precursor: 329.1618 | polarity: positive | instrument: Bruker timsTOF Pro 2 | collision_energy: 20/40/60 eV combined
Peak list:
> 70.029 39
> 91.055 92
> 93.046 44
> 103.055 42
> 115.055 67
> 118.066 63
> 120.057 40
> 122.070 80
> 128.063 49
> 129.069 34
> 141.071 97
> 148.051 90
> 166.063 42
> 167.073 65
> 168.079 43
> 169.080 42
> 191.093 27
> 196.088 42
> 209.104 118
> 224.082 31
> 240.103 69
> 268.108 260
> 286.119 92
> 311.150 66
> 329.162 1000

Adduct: [M+H]+
Neutral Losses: H2O (water) to 311.150
Formula: C17H20N4O3
Smiles: c1cccc(C2CN(c3ccc(C(=O)NCCO)nn3)CCO2)c1
